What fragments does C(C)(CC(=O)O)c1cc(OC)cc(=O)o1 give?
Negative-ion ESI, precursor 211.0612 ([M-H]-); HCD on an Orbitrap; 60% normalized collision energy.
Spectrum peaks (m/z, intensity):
mz,intensity
41.0029,361
49.0080,312
55.0186,999
65.0029,456
91.0549,665
107.0499,491
109.0291,570
135.0449,538
